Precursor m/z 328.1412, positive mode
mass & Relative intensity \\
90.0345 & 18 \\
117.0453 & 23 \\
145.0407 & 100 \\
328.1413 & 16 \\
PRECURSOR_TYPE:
[M+H]+
Molecule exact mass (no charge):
327.1331
Candidate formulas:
C16H17N5O3 (+2.4 ppm), C16H25NO2S2 (+3.8 ppm), C10H18N9O2P (+5.6 ppm), C9H22FN7OS2 (+8.5 ppm); 42 CHNOPSFCl formulas within 10 ppm
What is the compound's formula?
C16H17N5O3
Fragmentation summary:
145.0407 C8H5N2O+, 117.0453 C7H5N2+
Which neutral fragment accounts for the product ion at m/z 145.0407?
C8H13N3O2
Which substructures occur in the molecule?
amide, alcohol, benzene ring, pyrrolidine, pyrazole
Identify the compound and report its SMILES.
Cn1cc(OC2CN(C(=O)c3cccc4cn[nH]c34)CC2O)cn1
Which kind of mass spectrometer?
Bruker timsTOF Pro 2
CE:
stepped 20/40/60 eV
CCS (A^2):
179.4
